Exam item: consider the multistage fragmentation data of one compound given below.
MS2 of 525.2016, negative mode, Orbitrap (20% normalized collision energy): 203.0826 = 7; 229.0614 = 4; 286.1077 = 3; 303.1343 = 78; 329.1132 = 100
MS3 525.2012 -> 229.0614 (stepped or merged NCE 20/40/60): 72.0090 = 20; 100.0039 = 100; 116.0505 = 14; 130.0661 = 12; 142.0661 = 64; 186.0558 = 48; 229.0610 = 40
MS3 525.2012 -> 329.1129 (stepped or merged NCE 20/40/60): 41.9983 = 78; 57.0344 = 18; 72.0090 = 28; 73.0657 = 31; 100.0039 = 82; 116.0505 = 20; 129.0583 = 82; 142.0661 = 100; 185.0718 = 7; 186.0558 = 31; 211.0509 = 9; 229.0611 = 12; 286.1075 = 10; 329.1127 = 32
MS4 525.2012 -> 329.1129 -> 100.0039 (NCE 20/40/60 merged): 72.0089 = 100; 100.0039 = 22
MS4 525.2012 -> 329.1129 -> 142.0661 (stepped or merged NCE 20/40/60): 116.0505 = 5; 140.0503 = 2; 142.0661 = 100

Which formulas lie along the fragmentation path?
C31H29N2O6- -(C19H20O3)-> C12H9N2O3-
C31H29N2O6- -(C14H12O)-> C17H17N2O5- -(C14H15NO2)-> C3H2NO3-
C31H29N2O6- -(C14H12O)-> C17H17N2O5- -(C7H9NO5)-> C10H8N-
Precursor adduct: [M-H]-
Anyone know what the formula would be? C31H30N2O6
Proper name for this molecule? Fmoc-D-Trp(Boc)-OH
Proposed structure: CC(C)(C)OC(=O)n1cc(CC(NC(=O)OCC2c3ccccc3-c3ccccc32)C(=O)O)c2ccccc21
